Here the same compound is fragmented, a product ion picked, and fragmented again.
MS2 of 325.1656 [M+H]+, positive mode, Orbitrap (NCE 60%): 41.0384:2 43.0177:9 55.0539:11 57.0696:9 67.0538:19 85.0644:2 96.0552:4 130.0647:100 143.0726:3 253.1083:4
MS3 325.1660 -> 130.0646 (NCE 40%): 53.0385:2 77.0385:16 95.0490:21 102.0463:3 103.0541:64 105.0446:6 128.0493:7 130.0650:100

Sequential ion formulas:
C18H21N4O2+ -(C9H13N3O2)-> C9H8N+
{"formula": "C18H20N4O2", "smiles": "O=C(Cn1ccc2ccccc21)Nc1cnn(C2CCOCC2)c1"}
